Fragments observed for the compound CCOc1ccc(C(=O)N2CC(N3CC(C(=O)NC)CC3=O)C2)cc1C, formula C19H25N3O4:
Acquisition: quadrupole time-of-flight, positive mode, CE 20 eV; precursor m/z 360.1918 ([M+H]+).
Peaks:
155.0826 (5, C7H11N2O2+), 163.0762 (60, C10H11O2+), 169.0983 (3, C8H13N2O2+), 181.0976 (13, C9H13N2O2+), 199.1084 (100), 360.1919 (74, C19H26N3O4+)
CCS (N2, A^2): 191.7
